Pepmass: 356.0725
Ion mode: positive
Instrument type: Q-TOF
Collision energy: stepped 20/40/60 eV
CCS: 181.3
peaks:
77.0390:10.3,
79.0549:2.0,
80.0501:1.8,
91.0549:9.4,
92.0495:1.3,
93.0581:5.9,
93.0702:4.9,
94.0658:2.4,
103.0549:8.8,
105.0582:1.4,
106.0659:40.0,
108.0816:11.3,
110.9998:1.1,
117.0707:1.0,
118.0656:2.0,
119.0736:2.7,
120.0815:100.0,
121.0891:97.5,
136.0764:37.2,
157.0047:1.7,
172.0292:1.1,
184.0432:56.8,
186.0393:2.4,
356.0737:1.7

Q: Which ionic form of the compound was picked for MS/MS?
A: [M+H]+
Q: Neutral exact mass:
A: 355.0645
Q: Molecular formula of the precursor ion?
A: C16H19ClNO4S+
Q: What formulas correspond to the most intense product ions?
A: 184.0432 C8H10NO2S+; 121.0891 C8H11N+; 120.0815 C8H10N+; 108.0816 C7H10N+; 106.0659 C7H8N+
Q: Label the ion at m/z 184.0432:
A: C8H10NO2S+
Q: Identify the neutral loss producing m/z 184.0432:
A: C8H9ClO2
Q: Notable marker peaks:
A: 77.0390 = phenyl
Q: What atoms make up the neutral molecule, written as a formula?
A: C16H18ClNO4S
Q: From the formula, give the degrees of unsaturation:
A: 8
Q: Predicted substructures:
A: methoxy, aniline nitrogen, sulfonamide, benzene ring, aryl chloride
Q: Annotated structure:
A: COc1cc(S(=O)(=O)Nc2cccc(C)c2C)c(OC)cc1Cl
